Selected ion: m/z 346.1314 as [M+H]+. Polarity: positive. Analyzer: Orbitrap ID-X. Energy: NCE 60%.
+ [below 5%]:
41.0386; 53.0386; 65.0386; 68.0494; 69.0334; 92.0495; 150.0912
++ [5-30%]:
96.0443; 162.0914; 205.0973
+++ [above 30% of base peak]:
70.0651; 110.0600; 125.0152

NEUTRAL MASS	345.1244
PRECURSOR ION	C18H21ClN3O2+
FRAGMENTS	205.0973 C11H13N2O2+; 162.0914 C10H12NO+; 125.0152 C7H6Cl+; 110.0600 C6H8NO+; 96.0443 C5H6NO+; 70.0651 C4H8N+; 68.0494 C4H6N+
DIAGNOSTIC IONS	125.0152 = chlorobenzyl, 70.0651 = pyrrolinium (proline/pyrrolidine immonium)
FORMULA	C18H20ClN3O2
RDBE	10
GROUPS	urea, benzene ring, pyridine, pyrrolidine, aryl chloride
SMILES	Cc1ccc(OC2CCN(C(=O)NCc3ccc(Cl)cc3)C2)nc1
